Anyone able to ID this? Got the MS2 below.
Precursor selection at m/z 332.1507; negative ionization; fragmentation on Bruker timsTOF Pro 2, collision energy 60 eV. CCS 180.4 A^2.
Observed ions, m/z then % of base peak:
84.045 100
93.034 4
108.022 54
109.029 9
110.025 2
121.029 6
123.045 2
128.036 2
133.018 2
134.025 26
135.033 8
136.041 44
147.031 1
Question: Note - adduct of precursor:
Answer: [M-H]-
Question: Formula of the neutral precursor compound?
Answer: C18H23NO5
Question: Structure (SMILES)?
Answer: COc1cccc(CNC(=O)C2CC2C(=O)O)c1OC1CCCC1
